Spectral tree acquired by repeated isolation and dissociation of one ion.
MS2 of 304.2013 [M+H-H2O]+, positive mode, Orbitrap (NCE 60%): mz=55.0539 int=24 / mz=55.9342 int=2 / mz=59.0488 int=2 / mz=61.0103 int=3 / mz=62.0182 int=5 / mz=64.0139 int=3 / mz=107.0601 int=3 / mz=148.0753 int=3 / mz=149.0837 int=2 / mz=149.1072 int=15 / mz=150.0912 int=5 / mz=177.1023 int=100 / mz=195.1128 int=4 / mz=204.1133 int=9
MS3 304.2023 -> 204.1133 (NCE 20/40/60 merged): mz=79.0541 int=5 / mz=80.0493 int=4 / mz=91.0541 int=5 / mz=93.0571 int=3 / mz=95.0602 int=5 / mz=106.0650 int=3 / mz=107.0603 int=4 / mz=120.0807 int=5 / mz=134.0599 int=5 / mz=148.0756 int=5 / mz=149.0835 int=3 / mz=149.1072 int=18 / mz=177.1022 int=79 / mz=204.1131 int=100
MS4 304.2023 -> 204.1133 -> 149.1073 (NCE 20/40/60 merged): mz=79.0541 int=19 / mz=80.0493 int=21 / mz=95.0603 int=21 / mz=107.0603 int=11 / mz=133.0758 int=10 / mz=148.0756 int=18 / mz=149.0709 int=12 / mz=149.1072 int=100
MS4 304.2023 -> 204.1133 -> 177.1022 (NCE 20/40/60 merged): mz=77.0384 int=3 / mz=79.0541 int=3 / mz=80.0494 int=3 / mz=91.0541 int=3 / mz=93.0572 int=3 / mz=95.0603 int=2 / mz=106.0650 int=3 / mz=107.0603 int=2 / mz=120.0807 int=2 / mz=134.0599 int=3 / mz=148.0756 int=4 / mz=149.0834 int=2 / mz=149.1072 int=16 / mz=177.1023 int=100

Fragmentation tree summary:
C17H26N3O2+ -(C6H12O)-> C11H14N3O+ -(C2HNO)-> C9H13N2+
C17H26N3O2+ -(C6H12O)-> C11H14N3O+ -(CHN)-> C10H13N2O+
1. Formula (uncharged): C17H27N3O3
2. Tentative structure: n1(CC(=O)NC(CO)C(C)CC)nc2c(cc1=O)CCCCC2
